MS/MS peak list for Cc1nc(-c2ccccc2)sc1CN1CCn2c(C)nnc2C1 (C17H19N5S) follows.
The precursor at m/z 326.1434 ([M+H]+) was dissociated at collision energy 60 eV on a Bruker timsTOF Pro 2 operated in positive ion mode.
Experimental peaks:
# m/z	Rel. Int.
81.0451	0.068
85.0109	1.000
96.0563	0.082
97.0638	0.060
104.0503	0.329
110.0721	0.773
111.0789	0.395
122.0727	0.184
137.0833	0.308
176.0536	0.112
188.0533	0.857
190.0501	0.070
CCS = 181.7
